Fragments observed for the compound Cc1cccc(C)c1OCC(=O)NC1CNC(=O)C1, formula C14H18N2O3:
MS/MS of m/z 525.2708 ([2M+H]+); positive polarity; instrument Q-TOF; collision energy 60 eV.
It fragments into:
{"masses": [84.045, 105.071, 135.081], "heights": [100, 11, 14], "label": ["C4H6NO+", "C8H9+", "C9H11O+"]}
